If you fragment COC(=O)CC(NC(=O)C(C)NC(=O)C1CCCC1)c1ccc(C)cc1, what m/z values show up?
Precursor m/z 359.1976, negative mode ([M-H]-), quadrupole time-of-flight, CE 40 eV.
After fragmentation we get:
tall: 112.0755 [C6H10NO-]; 183.1134 [C9H15N2O2-]
medium: 87.0575 [C3H7N2O-]
Collision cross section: 196.1
